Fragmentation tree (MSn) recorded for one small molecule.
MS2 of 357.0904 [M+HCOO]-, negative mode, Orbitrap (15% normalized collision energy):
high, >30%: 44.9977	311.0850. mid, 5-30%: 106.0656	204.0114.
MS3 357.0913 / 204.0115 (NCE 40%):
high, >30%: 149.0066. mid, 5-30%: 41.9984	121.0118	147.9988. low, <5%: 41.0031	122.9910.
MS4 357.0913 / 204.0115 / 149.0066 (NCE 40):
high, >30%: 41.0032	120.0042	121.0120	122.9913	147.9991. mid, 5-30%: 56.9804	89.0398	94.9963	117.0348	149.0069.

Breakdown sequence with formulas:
C18H17N2O4S-, minus C8H11NO2 gives C10H6NO2S-, minus C2HNO gives C8H5OS-
- So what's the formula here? C17H16N2O2S
- Structure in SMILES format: Cc1ccccc1NC(=O)NCc1cc(-c2ccoc2)cs1
